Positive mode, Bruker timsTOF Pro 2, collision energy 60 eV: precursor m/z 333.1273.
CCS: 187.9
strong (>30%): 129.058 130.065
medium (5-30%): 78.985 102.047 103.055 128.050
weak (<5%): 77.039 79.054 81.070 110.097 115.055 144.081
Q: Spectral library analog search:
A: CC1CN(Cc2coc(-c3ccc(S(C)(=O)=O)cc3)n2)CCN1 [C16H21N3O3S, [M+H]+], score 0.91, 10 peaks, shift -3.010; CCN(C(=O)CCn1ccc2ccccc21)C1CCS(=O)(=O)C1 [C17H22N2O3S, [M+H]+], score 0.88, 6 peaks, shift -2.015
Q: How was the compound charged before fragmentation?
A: [M+H]+
Q: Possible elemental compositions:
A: C17H20N2O3S (+1.7 ppm), C13H24F3O2PS (+4.1 ppm), C13H26ClFO4S (-7.3 ppm); 73 CHNOPSFCl formulas within 10 ppm
Q: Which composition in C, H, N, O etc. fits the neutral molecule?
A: C17H20N2O3S
Q: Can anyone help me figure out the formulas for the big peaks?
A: 130.065 C9H8N+; 129.058 C9H7N+; 78.985 CH3O2S+
Q: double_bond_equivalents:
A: 9
Q: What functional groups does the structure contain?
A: sulfone, tertiary amine, benzene ring, pyrrolidine
Q: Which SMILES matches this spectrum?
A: CS(=O)(=O)c1ccc(-c2nc(CN3C4CCC3CC4)co2)cc1
